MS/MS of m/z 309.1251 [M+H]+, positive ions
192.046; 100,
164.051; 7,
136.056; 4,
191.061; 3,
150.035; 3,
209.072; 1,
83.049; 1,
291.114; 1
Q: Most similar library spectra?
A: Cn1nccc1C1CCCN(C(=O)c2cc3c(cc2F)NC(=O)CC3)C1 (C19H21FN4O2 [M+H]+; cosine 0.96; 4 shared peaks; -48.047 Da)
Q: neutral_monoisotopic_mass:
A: 308.1172
Q: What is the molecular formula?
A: C15H17FN2O4
Q: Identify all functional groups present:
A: amide; lactam; alcohol; benzene ring; aryl fluoride
Q: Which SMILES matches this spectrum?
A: c12cc(C(=O)NC3(CO)CCOC3)c(F)cc1NC(=O)CC2
Q: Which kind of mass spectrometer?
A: Bruker timsTOF Pro 2
Q: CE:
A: 40 eV
Q: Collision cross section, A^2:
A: 170.2
